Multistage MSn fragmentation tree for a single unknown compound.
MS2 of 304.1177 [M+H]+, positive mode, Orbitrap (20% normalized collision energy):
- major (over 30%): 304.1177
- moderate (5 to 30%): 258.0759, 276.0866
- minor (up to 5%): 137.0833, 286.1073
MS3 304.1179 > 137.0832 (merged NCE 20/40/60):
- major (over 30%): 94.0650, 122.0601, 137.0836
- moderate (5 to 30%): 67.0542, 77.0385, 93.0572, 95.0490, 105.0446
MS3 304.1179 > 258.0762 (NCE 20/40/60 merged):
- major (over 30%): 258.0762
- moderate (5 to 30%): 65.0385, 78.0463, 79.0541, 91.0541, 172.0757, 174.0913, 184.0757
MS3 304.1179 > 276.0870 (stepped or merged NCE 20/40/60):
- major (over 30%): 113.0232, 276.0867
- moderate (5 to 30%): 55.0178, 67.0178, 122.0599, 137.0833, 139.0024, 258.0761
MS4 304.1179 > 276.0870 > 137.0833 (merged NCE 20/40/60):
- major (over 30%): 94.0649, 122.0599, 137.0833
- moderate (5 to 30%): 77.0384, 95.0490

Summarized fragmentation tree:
C16H18NO5+ -(C8H7O4)-> C8H11NO+
C16H18NO5+ -(C2H6O)-> C14H12NO4+
C16H18NO5+ -(C2H4)-> C14H14NO5+ -(C6H3O4)-> C8H11NO+
Q: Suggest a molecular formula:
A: C16H17NO5
Q: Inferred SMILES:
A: c1cc(OC)c(NC(=O)c2cc(=O)c(OCC)co2)cc1C
